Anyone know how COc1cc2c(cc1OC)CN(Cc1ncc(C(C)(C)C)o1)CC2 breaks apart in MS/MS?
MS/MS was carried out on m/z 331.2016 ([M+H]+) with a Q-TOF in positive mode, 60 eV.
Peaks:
91.0557|0.12 "C7H7+"; 117.0707|0.09 "C9H9+"; 121.0657|0.21 "C8H9O+"; 135.0808|0.13 "C9H11O+"; 146.0737|0.24 "C10H10O+";
149.0607|0.20 "C9H9O2+"; 160.0762|0.24 "C10H10NO+"; 163.0761|0.24 "C10H11O2+"; 164.0841|0.25 "C10H12O2+"; 165.0916|1.00 "C10H13O2+";
174.0924|0.50 "C11H12NO+"; 176.0702|0.11 "C10H10NO2+"; 177.0916|0.12 "C11H13O2+"; 178.0993|0.28 "C11H14O2+"; 190.0866|0.23 "C11H12NO2+";
206.1187|0.16 "C12H16NO2+"
